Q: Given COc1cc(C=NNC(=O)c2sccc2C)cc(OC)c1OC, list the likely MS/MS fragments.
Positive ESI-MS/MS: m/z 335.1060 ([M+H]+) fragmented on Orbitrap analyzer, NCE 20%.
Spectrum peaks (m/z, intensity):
99.0261 (6), 125.0053 (100), 142.0319 (3), 167.0703 (3), 185.0808 (2), 194.0811 (19), 237.0869 (7), 335.1058 (50)
